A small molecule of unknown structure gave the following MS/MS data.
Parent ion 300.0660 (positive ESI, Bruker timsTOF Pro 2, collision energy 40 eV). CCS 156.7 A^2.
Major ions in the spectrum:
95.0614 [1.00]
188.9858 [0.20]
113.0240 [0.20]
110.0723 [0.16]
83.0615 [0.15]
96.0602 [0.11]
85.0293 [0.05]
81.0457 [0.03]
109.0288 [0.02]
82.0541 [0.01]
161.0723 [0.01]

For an [M+H]+ ion, the uncharged species has mass 300.0660 - 1.0073 = 299.0587 Da.
52 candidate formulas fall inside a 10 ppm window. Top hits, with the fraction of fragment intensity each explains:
C8H14FN3O6S 0.0 ppm, 100%
C7H12F2N5O4P -2.6 ppm, 100%
C11H13N3O5S +3.8 ppm, 100%
C9H10FN7O2S -4.5 ppm, 100%
C8H11F2N3O7 +7.4 ppm, 100%
Fragment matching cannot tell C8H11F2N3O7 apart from C11H13N3O5S; the correct formula is C11H13N3O5S (+3.8 ppm, RDBE 7).
Diagnostic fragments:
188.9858 C6H5O5S+, loss of C5H9N3
113.0240 C5H5O3+, loss of C6H9N3O2S
110.0723 C5H8N3+, loss of C6H6O5S
95.0614 C5H7N2+, loss of C6H7NO5S
83.0615 C4H7N2+, loss of C7H7NO5S
Suggested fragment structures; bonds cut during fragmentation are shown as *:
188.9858 *S(=O)(=O)c1ccc(C(=O)OC)o1
113.0240 *OC(=O)c1ccc(*)o1
110.0723 *NCc1ccnn1C
95.0614 *Cc1ccnn1C
The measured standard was methyl 5-{[(1-methyl-1H-pyrazol-5-yl)methyl]sulfamoyl}furan-2-carboxylate (C11H13N3O5S), SMILES COC(=O)c1ccc(S(=O)(=O)NCc2ccnn2C)o1.
